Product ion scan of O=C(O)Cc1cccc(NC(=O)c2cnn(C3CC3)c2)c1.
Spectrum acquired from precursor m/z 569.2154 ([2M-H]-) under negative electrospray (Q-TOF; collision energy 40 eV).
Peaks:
107.0619 6 C6H7N2-
200.0831 43 C11H10N3O-
240.1142 100 C14H14N3O-
CCS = 229.6
